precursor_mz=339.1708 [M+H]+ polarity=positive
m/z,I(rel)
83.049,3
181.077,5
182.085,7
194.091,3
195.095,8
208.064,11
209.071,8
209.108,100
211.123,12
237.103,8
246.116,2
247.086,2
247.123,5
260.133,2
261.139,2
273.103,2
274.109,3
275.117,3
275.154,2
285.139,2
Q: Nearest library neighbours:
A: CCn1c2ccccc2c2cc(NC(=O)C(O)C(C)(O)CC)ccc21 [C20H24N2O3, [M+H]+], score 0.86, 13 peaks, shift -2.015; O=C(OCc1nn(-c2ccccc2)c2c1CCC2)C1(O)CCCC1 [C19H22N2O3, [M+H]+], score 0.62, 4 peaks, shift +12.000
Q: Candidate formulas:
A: C20H22N2O3 (+1.4 ppm), C17H26ClF3O (+3.2 ppm), C15H20F2N6O (-9.3 ppm); 45 CHNOPSFCl formulas within 10 ppm
Q: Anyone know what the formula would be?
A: C20H22N2O3
Q: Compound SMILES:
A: CCn1c2ccccc2c2cc(NC(=O)C(O)C3(O)CCC3)ccc21
Q: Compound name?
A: N-(9-ethyl-9H-carbazol-3-yl)-2-hydroxy-2-(1-hydroxycyclobutyl)acetamide
Q: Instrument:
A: Bruker timsTOF Pro 2
Q: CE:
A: 40 eV
Q: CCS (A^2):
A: 188.4
